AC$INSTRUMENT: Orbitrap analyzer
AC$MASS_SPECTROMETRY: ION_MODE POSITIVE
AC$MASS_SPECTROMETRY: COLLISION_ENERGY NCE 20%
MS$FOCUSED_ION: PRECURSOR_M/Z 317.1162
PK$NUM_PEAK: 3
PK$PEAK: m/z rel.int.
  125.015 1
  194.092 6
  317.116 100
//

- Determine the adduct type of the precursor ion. [M+H]+
- Monoisotopic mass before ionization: 316.1091
- Identify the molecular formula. C16H17ClN4O
- Molecular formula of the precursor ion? C16H18ClN4O+
- Tentative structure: O=C(NCc1ccccc1Cl)c1ccc(N2CCCC2)nn1
